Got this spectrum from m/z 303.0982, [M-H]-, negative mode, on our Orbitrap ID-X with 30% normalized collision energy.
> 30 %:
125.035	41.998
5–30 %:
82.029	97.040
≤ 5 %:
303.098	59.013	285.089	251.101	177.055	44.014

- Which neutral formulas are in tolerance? C13H18F2N2O2S (-0.8 ppm), C10H17ClN6O3 (+1.3 ppm), C15H16N2O5 (-1.5 ppm), C10H16F4N2O4 (+2.8 ppm), C21H14F2 (-2.9 ppm); 21 CHNOPSFCl formulas within 5 ppm
- What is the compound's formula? C15H16N2O5
- Can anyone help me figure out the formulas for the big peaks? 125.035 C5H5N2O2-, 97.040 C4H5N2O-, 82.029 C4H4NO-, 41.998 CNO-
- Which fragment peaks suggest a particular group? 59.013 = acetate or sugar cross-ring ion, 41.998 = cyanate
- Tentative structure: COc1cccc(C(CC(=O)O)NC(=O)c2ncoc2C)c1
